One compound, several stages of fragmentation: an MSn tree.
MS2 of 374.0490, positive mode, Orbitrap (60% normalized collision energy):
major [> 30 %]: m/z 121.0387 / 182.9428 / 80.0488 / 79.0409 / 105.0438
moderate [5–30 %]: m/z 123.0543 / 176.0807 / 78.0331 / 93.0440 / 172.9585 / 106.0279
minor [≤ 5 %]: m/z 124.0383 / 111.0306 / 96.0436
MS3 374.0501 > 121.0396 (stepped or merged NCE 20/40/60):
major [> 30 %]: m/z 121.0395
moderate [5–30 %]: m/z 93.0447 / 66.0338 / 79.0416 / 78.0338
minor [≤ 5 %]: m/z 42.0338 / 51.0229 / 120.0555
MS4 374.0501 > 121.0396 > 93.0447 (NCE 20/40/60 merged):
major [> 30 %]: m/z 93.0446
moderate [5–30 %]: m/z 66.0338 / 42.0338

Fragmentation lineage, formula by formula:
C17H17BrN3O2+ -(C11H12BrNO)-> C6H5N2O+ -(CO)-> C5H5N2+
Adduct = [M+H]+
Formula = C17H16BrN3O2
Smiles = CCC1=NN(C(=O)c2ccncc2)C(O)(c2ccc(Br)cc2)C1
